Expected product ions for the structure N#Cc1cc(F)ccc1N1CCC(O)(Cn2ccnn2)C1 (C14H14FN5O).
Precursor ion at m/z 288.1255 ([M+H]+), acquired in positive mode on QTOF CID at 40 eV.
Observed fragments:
Product m/z:
147.0359, 148.0566, 149.0526, 172.0567, 174.0719, 186.0605, 200.0752, 201.0833
height:
63, 55, 100, 35, 36, 46, 25, 82
